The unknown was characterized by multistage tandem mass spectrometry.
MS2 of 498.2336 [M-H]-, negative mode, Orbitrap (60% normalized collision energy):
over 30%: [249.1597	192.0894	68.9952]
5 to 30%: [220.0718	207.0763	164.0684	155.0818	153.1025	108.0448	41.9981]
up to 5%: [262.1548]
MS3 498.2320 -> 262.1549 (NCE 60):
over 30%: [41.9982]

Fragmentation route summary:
C23H31F3N5O4- -(C9H11F3N2O2)-> C14H20N3O2-
formula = C23H32F3N5O4
smiles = CC(C)(C)C(NC(=O)C(F)(F)F)C(=O)N1CC2C(C1C(=O)NC(C#N)CC1CCNC1=O)C2(C)C
name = Nirmatrelvir
